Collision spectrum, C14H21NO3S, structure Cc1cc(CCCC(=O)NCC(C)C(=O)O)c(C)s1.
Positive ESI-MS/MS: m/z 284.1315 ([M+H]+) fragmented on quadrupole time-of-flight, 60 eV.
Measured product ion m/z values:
[77.0405,0.08]
[79.0549,0.08]
[91.0550,0.34]
[97.0119,0.42] C5H5S+
[105.0713,0.13]
[111.0272,0.39] C6H7S+
[113.0420,0.08] C6H9S+
[123.0268,0.10] C7H7S+
[124.0341,0.10] C7H8S+
[125.0427,1.00] C7H9S+
[139.0582,0.22] C8H11S+
[148.0331,0.13] C9H8S+
Collision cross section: 161.8
